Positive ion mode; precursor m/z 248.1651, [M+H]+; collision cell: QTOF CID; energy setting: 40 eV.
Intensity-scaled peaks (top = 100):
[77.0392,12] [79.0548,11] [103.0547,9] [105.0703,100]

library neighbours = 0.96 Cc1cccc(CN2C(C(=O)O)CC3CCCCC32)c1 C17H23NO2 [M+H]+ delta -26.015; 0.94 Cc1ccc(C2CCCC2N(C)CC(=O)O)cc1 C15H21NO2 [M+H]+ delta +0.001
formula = C15H21NO2
fragments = 105.0703 C8H9+, 79.0548 C6H7+, 77.0392 C6H5+
diagnostic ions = 77.0392 = phenyl
groups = carboxylic acid; tertiary amine; benzene ring; piperidine
smiles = Cc1ccccc1CN1C(C)CCCC1C(=O)O
